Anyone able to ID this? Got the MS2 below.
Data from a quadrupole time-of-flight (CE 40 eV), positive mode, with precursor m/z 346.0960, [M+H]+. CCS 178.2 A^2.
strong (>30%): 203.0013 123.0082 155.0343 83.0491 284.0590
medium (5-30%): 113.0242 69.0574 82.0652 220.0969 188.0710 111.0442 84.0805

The [M+H]+ assignment implies a neutral mass of 346.0960 - 1.0073 = 345.0887 Da.
My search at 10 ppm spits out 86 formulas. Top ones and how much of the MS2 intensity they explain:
C12H13F2N5O5 +0.7 ppm, 100%
C14H19NO7S +1.5 ppm, 100%
C17H16ClN3O3 +2.0 ppm, 100%
Equally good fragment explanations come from C14H19NO7S and C12H13F2N5O5. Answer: C14H19NO7S, with +1.5 ppm error and RDBE 6.
Main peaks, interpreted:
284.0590 C12H14NO5S+, loss of C2H6O2
203.0013 C7H7O5S+, loss of C7H13NO2
123.0082 C6H3O3+, loss of C8H17NO4S
111.0442 C6H7O2+, loss of C8H13NO5S
83.0491 C5H7O+, loss of C9H13NO6S
82.0652 C5H8N+, loss of C9H12O7S
69.0574 C4H7N+, loss of C10H13O7S
Verdict: COC(=O)c1cc(S(=O)(=O)N2CCC(CC(=O)O)CC2)oc1C (formula C14H19NO7S).
